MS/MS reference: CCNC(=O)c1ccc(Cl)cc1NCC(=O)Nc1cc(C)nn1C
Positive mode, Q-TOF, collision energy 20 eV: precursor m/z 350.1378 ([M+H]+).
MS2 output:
350.1382 100 C16H21ClN5O2+
305.0804 51 C14H14ClN4O2+
287.0700 76 C14H12ClN4O+
277.0857 38 C13H14ClN4O+
211.0639 20 C10H12ClN2O+
184.0163 10
166.0061 15 C8H5ClNO+
150.0670 25 C7H8N3O+
112.0873 14 C5H10N3+
